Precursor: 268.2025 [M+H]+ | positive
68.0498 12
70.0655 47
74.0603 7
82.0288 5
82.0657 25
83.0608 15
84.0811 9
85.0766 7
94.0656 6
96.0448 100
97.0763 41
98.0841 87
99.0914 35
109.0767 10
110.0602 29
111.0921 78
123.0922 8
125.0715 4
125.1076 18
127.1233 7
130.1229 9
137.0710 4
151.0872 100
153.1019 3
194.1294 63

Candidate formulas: C7H25N9S (-0.5 ppm), C14H25N3O2 (+2.0 ppm), C7H22FN9O (+7.8 ppm); 5 CHNOPSFCl formulas within 10 ppm
Predicted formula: C14H25N3O2
Key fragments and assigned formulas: 151.0872 C8H11N2O+, 98.0841 C5H10N2+, 96.0448 C5H6NO+
Functional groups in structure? alcohol, tertiary amine, piperazine
Tentative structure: C1CN(Cc2cc(C)no2)CCN1CCC(C)(C)O
What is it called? 2-methyl-4-{4-[(3-methyl-1,2-oxazol-5-yl)methyl]piperazin-1-yl}butan-2-ol
MS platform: Bruker timsTOF Pro 2
Collision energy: 40 eV
Collision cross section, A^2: 166.6
